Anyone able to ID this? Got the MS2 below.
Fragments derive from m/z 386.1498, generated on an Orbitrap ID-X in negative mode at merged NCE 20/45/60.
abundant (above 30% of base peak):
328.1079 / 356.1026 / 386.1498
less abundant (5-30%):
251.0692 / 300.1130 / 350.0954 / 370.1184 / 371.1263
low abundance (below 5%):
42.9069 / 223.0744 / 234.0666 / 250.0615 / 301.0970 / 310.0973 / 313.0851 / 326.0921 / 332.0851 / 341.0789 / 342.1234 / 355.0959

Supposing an [M-H]- ion, M works out to 386.1498 + 1.0073 = 387.1571 Da.
Even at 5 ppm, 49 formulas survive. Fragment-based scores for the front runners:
C17H22N7O2P -0.5 ppm, 93%
C18H22ClN7O -0.9 ppm, 93%
C13H19F2N9O3 -2.1 ppm, 94%
C23H21N3O3 -3.1 ppm, 94%
Rather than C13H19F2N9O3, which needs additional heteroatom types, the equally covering C23H21N3O3 is selected (-3.1 ppm, RDBE 15).
Fragment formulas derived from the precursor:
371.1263 C22H17N3O3-, loss of a methyl radical (CH3)
370.1184 C22H16N3O3-, loss of CH4
356.1026 C21H14N3O3-, loss of C2H6
328.1079 C20H14N3O2-, loss of C3H6O
326.0921 C20H12N3O2-, loss of C3H8O
Record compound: APS-2-79 [C23H21N3O3] COc1cc2ncnc(Nc3ccc(Oc4ccccc4)cc3C)c2cc1OC
